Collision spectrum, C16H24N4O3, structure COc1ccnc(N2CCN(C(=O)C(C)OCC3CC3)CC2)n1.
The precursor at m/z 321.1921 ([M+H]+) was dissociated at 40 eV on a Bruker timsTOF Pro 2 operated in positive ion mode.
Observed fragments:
MEDIUM [5-30%]	275.160
STRONG [above 30% of base peak]	152.081 178.097 195.124 206.131 267.146 268.150
CCS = 173.1
